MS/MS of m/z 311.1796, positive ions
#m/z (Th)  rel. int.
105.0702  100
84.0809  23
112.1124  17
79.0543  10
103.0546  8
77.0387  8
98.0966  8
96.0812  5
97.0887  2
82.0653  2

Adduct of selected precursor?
[M+H]+
What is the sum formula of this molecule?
C16H26N2O2S
Label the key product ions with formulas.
112.1124 C7H14N+; 105.0702 C8H9+; 84.0809 C5H10N+
Are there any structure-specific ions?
77.0387 = phenyl
Proposed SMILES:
Cc1ccc(C)c(S(=O)(=O)N(C)CC2(N(C)C)CCC2)c1
Instrument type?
Bruker timsTOF Pro 2
Which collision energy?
40 eV
Collision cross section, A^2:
170.2
